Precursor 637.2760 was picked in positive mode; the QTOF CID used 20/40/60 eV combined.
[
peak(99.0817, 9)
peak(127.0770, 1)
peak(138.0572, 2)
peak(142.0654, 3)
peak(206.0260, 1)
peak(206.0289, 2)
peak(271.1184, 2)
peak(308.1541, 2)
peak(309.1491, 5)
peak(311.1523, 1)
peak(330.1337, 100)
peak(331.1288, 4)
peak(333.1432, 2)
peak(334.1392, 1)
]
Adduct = [2M+Na]+
Neutral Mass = 307.1420
Formula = C16H21NO5
Precursor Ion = C32H42N2NaO10+
Fragments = 142.0654 C10H8N+; 99.0817 C6H11O+
Smiles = Cc1cc(OCC(=O)O)ccc1NC(=O)C1(C)CCCOC1
